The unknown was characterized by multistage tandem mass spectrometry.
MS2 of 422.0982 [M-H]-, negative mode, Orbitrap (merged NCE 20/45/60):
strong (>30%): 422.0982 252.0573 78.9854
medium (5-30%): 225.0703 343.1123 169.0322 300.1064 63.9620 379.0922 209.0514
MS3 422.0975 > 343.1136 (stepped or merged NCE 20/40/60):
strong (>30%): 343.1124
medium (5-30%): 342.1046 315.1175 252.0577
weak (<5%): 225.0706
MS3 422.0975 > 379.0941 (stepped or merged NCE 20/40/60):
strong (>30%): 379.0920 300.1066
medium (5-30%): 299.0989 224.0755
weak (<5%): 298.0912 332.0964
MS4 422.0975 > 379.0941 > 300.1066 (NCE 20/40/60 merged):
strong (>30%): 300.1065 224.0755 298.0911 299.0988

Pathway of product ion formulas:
C22H17FN3O3S- -(CH3O2S)-> C21H14FN3O-
C22H17FN3O3S- -(CHNO)-> C21H16FN2O2S-
- Assigned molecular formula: C22H18FN3O3S
- Assigned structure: Cc1ccc(S(C)(=O)=O)cc1C(=O)Nc1ccc(-c2nc3c(F)cccc3[nH]2)cc1
